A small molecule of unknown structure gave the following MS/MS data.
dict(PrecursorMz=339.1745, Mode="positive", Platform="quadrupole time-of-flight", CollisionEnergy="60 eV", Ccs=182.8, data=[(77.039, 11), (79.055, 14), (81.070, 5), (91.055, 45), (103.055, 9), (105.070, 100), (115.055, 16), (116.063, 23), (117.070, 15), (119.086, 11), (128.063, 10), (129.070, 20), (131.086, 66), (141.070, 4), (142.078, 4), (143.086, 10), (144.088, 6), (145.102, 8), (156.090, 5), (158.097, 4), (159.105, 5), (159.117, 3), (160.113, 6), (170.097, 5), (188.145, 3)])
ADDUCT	[M+H]+
NEUTRAL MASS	338.1664
DIAGNOSTIC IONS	91.055 = benzyl/tropylium, 77.039 = phenyl
FORMULA	C17H26N2O3S
RDBE	6
SMILES	CCC1C(c2ccc(C)cc2)CCN1C(=O)CS(=O)(=O)N(C)C
